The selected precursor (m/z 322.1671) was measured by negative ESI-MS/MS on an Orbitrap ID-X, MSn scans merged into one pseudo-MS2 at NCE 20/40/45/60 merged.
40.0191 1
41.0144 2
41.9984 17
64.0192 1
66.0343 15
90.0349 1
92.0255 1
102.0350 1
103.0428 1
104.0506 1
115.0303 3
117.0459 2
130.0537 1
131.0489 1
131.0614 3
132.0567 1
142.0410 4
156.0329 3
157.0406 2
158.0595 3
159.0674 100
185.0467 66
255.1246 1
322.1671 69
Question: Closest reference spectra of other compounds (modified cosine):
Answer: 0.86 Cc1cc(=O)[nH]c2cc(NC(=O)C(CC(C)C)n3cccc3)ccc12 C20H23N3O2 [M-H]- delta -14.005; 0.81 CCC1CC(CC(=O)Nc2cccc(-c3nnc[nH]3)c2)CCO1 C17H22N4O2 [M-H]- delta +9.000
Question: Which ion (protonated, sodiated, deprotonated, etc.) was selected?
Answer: [M-H]-
Question: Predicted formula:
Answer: C18H21N5O
Question: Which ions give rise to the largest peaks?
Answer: 185.0467 C9H5N4O-, 159.0674 C8H7N4-, 142.0410 C8H4N3-, 66.0343 C4H4N-, 41.9984 CNO-
Question: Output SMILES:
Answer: CC(C)CC(C(=O)Nc1cccc(-c2ncn[nH]2)c1)n1cccc1
